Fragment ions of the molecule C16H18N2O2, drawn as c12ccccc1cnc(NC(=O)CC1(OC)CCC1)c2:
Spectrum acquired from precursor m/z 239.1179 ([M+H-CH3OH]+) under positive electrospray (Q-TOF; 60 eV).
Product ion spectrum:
m/z: 128.0498 101.0392 77.0385 75.0228 117.0567 145.0754 102.0341 95.0493
I: 100 43 25 8 4 3 3 2
annotation: [C9H6N+] - [C6H5+] [C6H3+] - [C9H9N2+] - [C6H7O+]
